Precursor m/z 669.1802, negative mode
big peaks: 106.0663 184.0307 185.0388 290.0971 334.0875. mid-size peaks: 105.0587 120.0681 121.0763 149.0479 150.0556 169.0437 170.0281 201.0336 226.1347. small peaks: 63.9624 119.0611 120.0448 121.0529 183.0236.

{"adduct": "[2M-H]-", "formula": "C15H17N3O4S", "fragments": "290.0971 C14H16N3O2S-, 185.0388 C7H9N2O2S-, 170.0281 C7H8NO2S-, 169.0437 C7H9N2OS-, 106.0663 C7H8N-", "smiles": "CN(c1ccc(C(=O)O)cc1)S(=O)(=O)c1cnc2n1CCCC2", "instrument": "Bruker timsTOF Pro 2", "collision_energy": "60 eV", "ccs": "244.2"}
